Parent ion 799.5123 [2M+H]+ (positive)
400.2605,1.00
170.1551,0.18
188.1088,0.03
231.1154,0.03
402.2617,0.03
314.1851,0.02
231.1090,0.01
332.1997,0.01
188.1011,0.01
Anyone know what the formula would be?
C23H33N3O3
Groups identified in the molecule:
urea, benzene ring, indole, piperidine
Any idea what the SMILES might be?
CCOc1cccc2[nH]cc(CCNC(=O)N3CCC(OC4CCCC4)CC3)c12
Compound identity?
4-(cyclopentyloxy)-N-[2-(4-ethoxy-1H-indol-3-yl)ethyl]piperidine-1-carboxamide
Which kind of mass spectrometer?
Bruker timsTOF Pro 2
Which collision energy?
40 eV
Collision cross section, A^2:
285.3
